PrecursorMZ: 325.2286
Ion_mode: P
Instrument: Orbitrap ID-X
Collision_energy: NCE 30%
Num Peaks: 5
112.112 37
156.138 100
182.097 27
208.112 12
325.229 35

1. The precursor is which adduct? [M+H]+
2. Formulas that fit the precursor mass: C11H29FN8S (-2.1 ppm), C13H30ClFN6 (+2.7 ppm), C15H30F2N2O3 (-3.5 ppm), C21H28N2O (+3.6 ppm); 8 CHNOPSFCl formulas within 5 ppm
3. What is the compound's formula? C21H28N2O
4. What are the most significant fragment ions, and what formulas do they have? 208.112 C15H14N+, 182.097 C13H12N+, 156.138 C9H18NO+, 112.112 C7H14N+
5. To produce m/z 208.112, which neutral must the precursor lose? C6H15NO
6. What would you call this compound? 1-(1-azepanyl)-3-(diphenylamino)-2-propanol
7. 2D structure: C1CCCCN(CC(O)CN(c2ccccc2)c2ccccc2)C1
